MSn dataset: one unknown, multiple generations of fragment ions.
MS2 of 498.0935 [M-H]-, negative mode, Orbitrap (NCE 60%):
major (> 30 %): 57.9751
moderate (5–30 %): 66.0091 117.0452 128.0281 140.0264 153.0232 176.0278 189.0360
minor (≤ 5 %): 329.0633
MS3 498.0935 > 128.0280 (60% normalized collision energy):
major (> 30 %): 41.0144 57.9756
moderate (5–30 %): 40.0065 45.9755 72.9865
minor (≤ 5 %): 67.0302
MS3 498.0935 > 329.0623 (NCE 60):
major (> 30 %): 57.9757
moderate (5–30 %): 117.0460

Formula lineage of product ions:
C22H21ClN7OS2- -(C16H14N6OS2)-> C6H7ClN-
Formula	C22H22ClN7OS2
Smiles	CCc1nnc(NC(=O)CSc2nnc(CNc3ccc(C)c(Cl)c3)n2-c2ccccc2)s1
